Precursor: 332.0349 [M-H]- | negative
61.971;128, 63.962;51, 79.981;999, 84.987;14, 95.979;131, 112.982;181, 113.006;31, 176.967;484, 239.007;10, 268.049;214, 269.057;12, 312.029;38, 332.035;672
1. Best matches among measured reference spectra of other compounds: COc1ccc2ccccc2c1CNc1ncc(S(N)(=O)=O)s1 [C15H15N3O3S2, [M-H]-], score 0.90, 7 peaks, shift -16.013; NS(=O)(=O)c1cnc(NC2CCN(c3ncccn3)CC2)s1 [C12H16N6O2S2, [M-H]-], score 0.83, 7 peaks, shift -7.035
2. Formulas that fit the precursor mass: C12H13F2N3O2S2 (+1.4 ppm), C8H14Cl2FN5O4 (+4.5 ppm), C8H9F2N9S2 (+9.4 ppm); 94 CHNOPSFCl formulas within 10 ppm
3. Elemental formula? C12H13F2N3O2S2
4. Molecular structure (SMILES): CCC(Nc1ncc(S(N)(=O)=O)s1)c1cc(F)ccc1F
5. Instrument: Bruker timsTOF Pro 2
6. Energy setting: 20/40/60 eV combined
7. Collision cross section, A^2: 173.0
